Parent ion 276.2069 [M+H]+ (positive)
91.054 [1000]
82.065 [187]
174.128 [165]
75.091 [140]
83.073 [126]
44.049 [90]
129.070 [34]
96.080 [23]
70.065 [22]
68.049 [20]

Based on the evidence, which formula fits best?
C16H25N3O
Label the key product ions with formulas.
174.128 C12H16N+, 91.054 C7H7+, 82.065 C5H8N+
Functional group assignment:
amide, secondary amine, benzene ring, piperidine
Deduced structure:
C(c1ccccc1)C1(C(=O)N(C)N(C)C)CCCNC1
MS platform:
Orbitrap ID-X
CE:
NCE 60
